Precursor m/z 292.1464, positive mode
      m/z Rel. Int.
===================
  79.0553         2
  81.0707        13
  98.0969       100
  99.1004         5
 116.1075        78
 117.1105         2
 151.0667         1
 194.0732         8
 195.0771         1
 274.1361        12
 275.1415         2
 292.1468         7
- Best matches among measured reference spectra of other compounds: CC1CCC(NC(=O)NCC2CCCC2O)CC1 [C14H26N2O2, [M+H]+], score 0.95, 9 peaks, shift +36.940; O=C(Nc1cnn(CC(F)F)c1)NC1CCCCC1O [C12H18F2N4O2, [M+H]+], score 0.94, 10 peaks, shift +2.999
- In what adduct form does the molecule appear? [M+H]+
- Possible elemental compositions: C10H21F4N3S (-0.4 ppm), C8H18FN9S (+0.5 ppm), C15H18FN3O2 (+2.8 ppm), C14H23ClFNO2 (-3.5 ppm), C8H15F2N9O (+8.1 ppm); 19 CHNOPSFCl formulas within 10 ppm
- Based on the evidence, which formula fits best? C15H18FN3O2
- For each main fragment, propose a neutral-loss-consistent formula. 116.1075 C6H14NO+, 98.0969 C6H12N+, 81.0707 C6H9+
- Propose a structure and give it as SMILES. N#Cc1ccc(F)c(CNC(=O)NC2CCCCC2O)c1
- Instrument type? Bruker timsTOF Pro 2
- Which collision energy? 20 eV
- Collision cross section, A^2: 171.8
